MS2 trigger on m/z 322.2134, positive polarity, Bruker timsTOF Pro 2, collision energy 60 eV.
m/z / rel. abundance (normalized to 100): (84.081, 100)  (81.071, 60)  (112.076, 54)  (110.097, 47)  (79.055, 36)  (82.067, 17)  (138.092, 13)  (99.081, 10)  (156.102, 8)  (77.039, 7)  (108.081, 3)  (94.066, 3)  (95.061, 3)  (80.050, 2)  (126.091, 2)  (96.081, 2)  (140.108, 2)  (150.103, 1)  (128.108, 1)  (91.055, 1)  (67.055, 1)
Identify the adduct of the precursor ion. [M+H]+
Empirical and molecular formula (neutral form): C17H27N3O3
Canonical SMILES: CC(OCC1CCCCO1)C(=O)N1CCCC1Cn1cccn1
